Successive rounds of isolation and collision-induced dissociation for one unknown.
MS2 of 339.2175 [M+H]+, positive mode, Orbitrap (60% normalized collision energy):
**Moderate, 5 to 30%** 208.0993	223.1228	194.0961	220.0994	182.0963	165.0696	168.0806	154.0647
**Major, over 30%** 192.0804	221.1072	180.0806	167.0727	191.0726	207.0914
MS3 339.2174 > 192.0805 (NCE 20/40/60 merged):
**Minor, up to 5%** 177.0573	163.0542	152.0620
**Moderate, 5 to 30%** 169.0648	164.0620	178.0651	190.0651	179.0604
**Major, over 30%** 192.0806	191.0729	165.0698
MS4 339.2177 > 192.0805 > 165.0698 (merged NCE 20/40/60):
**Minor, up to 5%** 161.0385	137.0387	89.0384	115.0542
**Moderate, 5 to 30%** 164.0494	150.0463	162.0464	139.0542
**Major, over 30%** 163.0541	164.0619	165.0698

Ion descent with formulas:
C20H27N4O+ -(C6H17N3O)-> C14H10N+ -(CHN)-> C13H9+
{"formula": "C20H26N4O", "class": "Organoheterocyclic compounds > Quinolines and derivatives > Indoloquinolines", "smiles": "[nH]1cc2c3c(cccc13)C1=CC(NC(=O)N(CC)CC)CN(C)C1C2", "name": "Lisuride"}
